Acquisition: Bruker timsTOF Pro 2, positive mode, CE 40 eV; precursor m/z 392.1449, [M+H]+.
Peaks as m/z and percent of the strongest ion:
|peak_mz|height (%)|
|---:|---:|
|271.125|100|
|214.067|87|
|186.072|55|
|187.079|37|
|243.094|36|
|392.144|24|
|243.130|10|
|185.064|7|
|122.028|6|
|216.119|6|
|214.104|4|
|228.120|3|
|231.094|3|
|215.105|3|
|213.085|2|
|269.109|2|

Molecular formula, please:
C19H22FN3O3S
What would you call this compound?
2-cyclopropyl-N-{[1-(ethanesulfonyl)azetidin-3-yl]methyl}-6-fluoroquinoline-4-carboxamide
2D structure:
CCS(=O)(=O)N1CC(CNC(=O)c2cc(C3CC3)nc3ccc(F)cc23)C1
